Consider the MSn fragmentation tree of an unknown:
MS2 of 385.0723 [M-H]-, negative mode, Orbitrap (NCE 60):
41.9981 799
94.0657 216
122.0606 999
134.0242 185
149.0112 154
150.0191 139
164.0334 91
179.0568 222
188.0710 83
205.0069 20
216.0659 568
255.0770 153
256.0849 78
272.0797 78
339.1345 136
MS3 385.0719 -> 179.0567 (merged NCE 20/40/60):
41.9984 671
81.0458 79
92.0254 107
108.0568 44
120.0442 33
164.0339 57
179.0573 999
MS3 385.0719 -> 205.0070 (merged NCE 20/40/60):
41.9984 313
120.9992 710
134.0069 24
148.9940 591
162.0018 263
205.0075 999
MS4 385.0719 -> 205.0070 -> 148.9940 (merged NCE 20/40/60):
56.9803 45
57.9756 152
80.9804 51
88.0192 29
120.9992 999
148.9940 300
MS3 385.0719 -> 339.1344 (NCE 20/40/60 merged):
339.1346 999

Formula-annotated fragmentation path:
C16H13N6O4S- -(C9H6N2O2S)-> C7H7N4O2-
C16H13N6O4S- -(C7H8N4O2)-> C9H5N2O2S- -(C2H2NO)-> C7H3NOS-
Which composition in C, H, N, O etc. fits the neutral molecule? C16H14N6O4S
Molecular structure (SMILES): Cn1ccnc1C1(CNC(=O)c2cc3cc[nH]c(=O)c3s2)NC(=O)NC1=O
